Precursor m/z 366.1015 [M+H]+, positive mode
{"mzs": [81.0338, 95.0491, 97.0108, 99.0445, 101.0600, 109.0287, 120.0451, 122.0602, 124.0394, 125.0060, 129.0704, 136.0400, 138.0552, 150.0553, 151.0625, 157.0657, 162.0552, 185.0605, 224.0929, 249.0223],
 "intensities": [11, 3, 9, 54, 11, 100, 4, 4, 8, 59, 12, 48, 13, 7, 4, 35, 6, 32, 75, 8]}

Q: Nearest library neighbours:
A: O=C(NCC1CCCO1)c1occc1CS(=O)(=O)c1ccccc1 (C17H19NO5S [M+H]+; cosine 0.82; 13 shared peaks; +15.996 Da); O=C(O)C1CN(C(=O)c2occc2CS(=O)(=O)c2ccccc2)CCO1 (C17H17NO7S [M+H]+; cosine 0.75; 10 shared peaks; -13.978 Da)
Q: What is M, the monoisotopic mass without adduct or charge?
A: 365.0933
Q: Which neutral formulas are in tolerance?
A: C12H18Cl2FN7O (+2.3 ppm), C17H19NO6S (+2.5 ppm), C13H10F3N9O (-5.0 ppm), C17H20ClN3O2S (-6.2 ppm), C14H21Cl2N3O4 (+9.1 ppm); 115 CHNOPSFCl formulas within 10 ppm
Q: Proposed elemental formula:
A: C17H19NO6S
Q: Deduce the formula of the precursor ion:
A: C17H20NO6S+
Q: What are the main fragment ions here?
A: 224.0929 C11H14NO4+; 138.0552 C7H8NO2+; 136.0400 C7H6NO2+; 125.0060 C6H5OS+; 109.0287 C6H5O2+; 101.0600 C5H9O2+; 99.0445 C5H7O2+; 81.0338 C5H5O+
Q: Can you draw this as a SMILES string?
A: S(=O)(=O)(Cc1ccoc1C(=O)NCC1COCCO1)c1ccccc1
Q: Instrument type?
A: Bruker timsTOF Pro 2
Q: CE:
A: 40 eV
Q: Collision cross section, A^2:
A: 184.2
